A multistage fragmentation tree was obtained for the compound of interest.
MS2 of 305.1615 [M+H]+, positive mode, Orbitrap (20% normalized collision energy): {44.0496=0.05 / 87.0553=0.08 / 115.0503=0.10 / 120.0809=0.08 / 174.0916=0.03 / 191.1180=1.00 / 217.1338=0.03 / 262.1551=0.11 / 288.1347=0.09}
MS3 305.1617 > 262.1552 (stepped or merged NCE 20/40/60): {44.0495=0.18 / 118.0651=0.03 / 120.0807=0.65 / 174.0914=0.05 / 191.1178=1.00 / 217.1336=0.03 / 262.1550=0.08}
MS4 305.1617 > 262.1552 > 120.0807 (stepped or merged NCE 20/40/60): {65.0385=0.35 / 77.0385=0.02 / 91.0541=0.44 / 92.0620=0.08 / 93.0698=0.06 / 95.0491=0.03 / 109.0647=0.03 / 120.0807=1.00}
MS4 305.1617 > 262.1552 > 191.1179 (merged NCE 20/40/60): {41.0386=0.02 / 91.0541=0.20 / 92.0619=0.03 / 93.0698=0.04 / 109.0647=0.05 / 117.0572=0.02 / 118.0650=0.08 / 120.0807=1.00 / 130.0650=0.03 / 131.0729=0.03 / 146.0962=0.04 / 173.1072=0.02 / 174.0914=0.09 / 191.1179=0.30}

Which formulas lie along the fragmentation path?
C15H21N4O3+ -(CHNO)-> C14H20N3O2+ -(C6H10N2O2)-> C8H10N+
C15H21N4O3+ -(CHNO)-> C14H20N3O2+ -(C3H5NO)-> C11H15N2O+
{"formula": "C15H20N4O3", "smiles": "Cc1ccc(N2CCC(NC(=O)C(C)NC(N)=O)C2=O)cc1"}
